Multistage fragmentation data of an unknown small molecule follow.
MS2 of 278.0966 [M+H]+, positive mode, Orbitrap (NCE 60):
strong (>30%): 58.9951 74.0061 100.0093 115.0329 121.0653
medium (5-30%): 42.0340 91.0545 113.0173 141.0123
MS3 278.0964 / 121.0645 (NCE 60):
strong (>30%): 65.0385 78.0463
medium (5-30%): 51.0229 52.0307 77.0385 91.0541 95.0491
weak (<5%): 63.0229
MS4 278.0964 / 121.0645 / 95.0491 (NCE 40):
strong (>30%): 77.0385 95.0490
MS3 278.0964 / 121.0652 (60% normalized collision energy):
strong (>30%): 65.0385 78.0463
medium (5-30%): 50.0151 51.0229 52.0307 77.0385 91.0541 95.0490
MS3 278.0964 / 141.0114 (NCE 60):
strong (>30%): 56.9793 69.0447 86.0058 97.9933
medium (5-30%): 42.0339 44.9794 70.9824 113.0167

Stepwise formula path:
C13H16N3O2S+, minus C5H7N3OS gives C8H9O+, minus C2H2 gives C6H7O+
C13H16N3O2S+, minus C8H11NO gives C5H5N2OS+
FORMULA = C13H15N3O2S
SMILES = CNc1ncc(C(=O)NCc2cccc(OC)c2)s1
